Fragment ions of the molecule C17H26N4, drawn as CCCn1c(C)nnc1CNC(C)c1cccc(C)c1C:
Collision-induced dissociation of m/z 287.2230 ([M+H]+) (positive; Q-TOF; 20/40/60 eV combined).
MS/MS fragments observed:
155.1298[100], 133.1014[59], 126.1028[46]
84.0556[40], 138.1029[36], 96.0557[17]
105.0701[16], 287.2224[14], 91.0542[13]
115.0549[8], 117.0702[7], 131.0857[7]
118.0769[5], 79.0541[4], 113.0803[3]
77.0385[3], 97.0760[2]
Collision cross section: 165.7
